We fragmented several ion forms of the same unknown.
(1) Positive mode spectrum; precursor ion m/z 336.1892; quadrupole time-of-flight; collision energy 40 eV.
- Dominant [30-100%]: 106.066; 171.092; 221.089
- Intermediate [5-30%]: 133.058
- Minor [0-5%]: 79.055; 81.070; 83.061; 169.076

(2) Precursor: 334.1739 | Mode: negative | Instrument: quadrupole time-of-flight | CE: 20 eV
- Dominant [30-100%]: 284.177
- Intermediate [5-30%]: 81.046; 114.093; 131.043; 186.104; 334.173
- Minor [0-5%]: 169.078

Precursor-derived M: 335.1819 from 336.1892 as [M+H]+, 335.1812 from 334.1739 as [M-H]-.
- What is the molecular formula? C18H23F2N3O
- MS2 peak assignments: from the [M+H]+ precursor, 221.089 C12H11F2N2+; 171.092 C11H11N2+; 133.058 C5H7F2N2+; 106.066 C7H8N+; 81.070 C6H9+
- SMILES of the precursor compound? CC(C)CCC(=O)NC(Cc1nccn1C(F)F)c1ccccc1
